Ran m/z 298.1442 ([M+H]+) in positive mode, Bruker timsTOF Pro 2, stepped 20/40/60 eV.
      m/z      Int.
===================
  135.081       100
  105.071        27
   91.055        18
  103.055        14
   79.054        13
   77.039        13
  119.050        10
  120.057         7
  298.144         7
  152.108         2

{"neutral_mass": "297.1365", "diagnostic_ions": "91.055 = benzyl/tropylium; 77.039 = phenyl", "formula": "C18H19NO3", "smiles": "COc1ccc(CCNC(=O)C2Cc3ccccc3O2)cc1"}
